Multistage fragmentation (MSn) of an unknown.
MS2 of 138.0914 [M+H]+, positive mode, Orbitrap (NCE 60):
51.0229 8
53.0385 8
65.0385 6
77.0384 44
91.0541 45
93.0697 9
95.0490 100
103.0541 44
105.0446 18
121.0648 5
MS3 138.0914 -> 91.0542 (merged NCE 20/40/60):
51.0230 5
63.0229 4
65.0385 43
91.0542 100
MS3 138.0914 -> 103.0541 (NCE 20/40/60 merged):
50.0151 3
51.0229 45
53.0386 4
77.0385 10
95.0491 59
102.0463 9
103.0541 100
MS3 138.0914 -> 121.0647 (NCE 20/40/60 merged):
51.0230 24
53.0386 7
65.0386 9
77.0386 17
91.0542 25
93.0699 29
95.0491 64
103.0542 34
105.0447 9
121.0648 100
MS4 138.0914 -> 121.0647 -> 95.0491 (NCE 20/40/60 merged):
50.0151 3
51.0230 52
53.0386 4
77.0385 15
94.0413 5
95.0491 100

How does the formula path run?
C8H12NO+ -(CH5NO)-> C7H7+
C8H12NO+ -(H5NO)-> C8H7+
C8H12NO+ -(H3N)-> C8H9O+ -(C2H2)-> C6H7O+
FORMULA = C8H11NO
CLASS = Phenethylamines
SMILES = NCCc1cccc(O)c1
NAME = m-Tyramine
